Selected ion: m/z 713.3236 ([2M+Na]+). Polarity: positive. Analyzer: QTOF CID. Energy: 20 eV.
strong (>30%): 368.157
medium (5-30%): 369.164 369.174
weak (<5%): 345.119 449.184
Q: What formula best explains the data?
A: C18H23N3O4
